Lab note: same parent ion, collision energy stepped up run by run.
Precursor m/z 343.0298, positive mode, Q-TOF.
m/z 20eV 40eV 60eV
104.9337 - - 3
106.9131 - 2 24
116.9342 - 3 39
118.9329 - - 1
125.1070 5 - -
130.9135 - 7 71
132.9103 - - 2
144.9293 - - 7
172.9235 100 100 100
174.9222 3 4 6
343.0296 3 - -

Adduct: [M+H]+. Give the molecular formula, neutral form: C13H15BrN2O4. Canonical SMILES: C(CC)N(C(=O)c1ccoc1Br)C1CC(=O)N(C)C1=O.
